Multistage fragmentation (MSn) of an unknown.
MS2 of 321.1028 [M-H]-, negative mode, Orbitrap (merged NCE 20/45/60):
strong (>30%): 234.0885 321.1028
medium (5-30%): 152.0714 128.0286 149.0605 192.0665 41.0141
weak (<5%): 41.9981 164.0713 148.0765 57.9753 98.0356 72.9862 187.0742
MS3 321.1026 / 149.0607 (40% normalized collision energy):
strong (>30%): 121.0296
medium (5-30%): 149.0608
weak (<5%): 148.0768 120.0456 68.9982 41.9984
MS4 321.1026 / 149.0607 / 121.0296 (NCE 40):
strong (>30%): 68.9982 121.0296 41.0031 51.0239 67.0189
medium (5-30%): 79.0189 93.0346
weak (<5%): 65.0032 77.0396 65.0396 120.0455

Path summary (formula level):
C14H17N4O3S-, minus C5H8N4OS gives C9H9O2-, minus C2H4 gives C7H5O2-
Formula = C14H18N4O3S
Name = 2-(1,3-dioxo-octahydro-1H-isoindol-2-yl)-N-(5-ethyl-1,3,4-thiadiazol-2-yl)acetamide
Smiles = CCc1nnc(NC(=O)CN2C(=O)C3CCCCC3C2=O)s1
